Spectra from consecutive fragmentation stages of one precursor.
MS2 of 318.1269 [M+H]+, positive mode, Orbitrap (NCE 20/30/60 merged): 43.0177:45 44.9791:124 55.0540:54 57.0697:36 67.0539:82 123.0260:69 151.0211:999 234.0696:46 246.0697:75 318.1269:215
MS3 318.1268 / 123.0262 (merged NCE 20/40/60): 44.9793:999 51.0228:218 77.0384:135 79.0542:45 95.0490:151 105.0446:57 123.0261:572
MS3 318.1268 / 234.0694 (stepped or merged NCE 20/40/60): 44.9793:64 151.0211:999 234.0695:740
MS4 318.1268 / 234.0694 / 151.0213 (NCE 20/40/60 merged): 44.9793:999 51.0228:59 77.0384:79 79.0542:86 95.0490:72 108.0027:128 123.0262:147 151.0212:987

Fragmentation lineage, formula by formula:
C16H20N3O2S+, minus C9H13N3O2 gives C7H7S+
C16H20N3O2S+, minus C5H8O gives C11H12N3OS+, minus C3H5N3 gives C8H7OS+
Molecular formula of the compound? C16H19N3O2S. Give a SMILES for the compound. CSc1ccccc1C(=O)Nc1cnn(C2CCOCC2)c1.
